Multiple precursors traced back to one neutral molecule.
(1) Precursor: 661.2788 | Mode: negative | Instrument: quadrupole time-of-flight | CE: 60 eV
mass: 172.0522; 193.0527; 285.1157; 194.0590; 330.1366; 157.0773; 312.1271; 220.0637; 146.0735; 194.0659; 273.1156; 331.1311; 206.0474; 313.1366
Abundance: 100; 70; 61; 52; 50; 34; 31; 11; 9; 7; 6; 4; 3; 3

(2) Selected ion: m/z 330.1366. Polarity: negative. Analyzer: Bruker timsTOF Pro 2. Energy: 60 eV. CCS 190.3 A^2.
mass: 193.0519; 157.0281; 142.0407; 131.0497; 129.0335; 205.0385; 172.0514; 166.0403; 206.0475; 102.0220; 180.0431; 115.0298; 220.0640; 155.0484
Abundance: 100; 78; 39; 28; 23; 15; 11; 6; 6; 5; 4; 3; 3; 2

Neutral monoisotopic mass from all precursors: 331.1430 from 661.2788 as [2M-H]-, 331.1439 from 330.1366 as [M-H]-.
Formula: C19H17N5O
Fragments: from the [M-H]- precursor, 206.0475 C11H4N5-; 193.0519 C11H5N4-; 172.0514 C9H6N3O-; 157.0281 C8H3N3O-; 142.0407 C8H4N3-
Smiles: CNc1ccc(C#N)cc1NC(=O)c1cnn(Cc2ccccc2)c1
